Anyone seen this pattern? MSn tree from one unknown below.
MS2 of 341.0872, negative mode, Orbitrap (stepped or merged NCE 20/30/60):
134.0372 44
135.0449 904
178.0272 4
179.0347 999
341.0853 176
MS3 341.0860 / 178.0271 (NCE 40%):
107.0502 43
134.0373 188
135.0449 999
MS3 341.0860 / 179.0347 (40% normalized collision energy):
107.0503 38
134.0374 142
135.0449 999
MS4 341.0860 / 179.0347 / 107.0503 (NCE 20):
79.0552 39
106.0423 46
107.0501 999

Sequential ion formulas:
C15H17O9-, minus C6H11O5 gives C9H6O4-
C15H17O9-, minus C6H10O5 gives C9H7O4-, minus C2O3 gives C7H7O-
{"adduct": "[M-H]-", "formula": "C15H18O9", "class": "Organooxygen compounds / Carbohydrates and carbohydrate conjugates", "smiles": "O=C(O)C=Cc1ccc(O)c(OC2OC(CO)C(O)C(O)C2O)c1", "name": "Caffeic acid 3-glucoside"}
